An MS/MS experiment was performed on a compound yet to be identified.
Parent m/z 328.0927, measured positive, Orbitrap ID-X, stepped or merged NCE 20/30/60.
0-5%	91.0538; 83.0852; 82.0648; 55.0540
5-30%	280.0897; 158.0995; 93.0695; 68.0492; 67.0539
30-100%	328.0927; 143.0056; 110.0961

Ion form [M+H]+; neutral M computed as 328.0927 - 1.0073 = 327.0854.
34 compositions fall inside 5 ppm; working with C16H19ClFNOS (-1.7 ppm; RDBE 7).
Top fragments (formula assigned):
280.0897 C15H16ClFNO+, loss of methanethiol (CH4S)
143.0056 C7H5ClF+, loss of C9H15NOS
110.0961 C7H12N+, loss of C9H8ClFOS
68.0492 C4H6N+, loss of C12H14ClFOS
67.0539 C5H7+, loss of C11H13ClFNOS
The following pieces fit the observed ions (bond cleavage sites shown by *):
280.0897 *C1CC2CCC(C1)N2C(=O)Cc1c(F)cccc1Cl
143.0056 *Cc1c(F)cccc1Cl
110.0961 *C1CC2CCC(C1)N2*
Pretty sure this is CSC1CC2CCC(C1)N2C(=O)Cc1c(F)cccc1Cl - formula checks out as C16H19ClFNOS.
